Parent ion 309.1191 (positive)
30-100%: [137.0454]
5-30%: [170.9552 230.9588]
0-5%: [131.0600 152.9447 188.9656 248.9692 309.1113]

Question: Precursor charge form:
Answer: [M+H]+
Question: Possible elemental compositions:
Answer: C13H16N4O5 (-0.8 ppm), C9H12F4N8 (-0.9 ppm), C10H20ClF3N2O3 (+1.2 ppm), C16H21ClN2S (+1.4 ppm); 22 CHNOPSFCl formulas within 5 ppm
Question: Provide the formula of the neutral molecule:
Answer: C13H16N4O5
Question: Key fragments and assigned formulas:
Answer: 137.0454 C5H5N4O+
Question: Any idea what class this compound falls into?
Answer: Purine nucleosides
Question: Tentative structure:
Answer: CC1(C)OC2C(CO)OC(n3cnc4c(=O)nc[nH]c43)C2O1
Question: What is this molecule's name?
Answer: 2',3'-O-Isopropylideneinosine
Question: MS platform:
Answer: Orbitrap ID-X
Question: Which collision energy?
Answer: 20% (normalized)
